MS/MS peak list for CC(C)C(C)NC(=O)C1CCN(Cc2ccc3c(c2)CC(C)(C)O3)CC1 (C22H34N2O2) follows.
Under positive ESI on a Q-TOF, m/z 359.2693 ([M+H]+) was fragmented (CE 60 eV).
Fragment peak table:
91.056:45[C7H7+] 105.071:9[C8H9+] 119.050:59[C8H7O+] 128.063:6[C10H8+] 133.066:11[C9H9O+] 133.102:3[C10H13+] 143.087:12[C11H11+] 161.097:100[C11H13O+]
